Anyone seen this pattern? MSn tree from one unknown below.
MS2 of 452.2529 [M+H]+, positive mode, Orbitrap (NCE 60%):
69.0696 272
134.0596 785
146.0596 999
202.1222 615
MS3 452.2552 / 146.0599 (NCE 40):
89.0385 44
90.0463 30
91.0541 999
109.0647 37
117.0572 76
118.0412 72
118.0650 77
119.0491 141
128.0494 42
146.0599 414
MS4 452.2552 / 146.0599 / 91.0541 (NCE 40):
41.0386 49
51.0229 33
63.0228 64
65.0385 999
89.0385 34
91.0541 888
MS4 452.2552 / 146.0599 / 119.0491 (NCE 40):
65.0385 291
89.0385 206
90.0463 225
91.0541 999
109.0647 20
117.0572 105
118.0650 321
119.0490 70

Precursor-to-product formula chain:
C26H34N3O4+, minus C17H26N2O3 gives C9H8NO+, minus C2HNO gives C7H7+
C26H34N3O4+, minus C17H26N2O3 gives C9H8NO+, minus CHN gives C8H7O+
{"formula": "C26H33N3O4", "smiles": "CCC(C)C(C(=O)Nc1cccc(OCCN2CCOCC2)c1)N1Cc2ccccc2C1=O"}
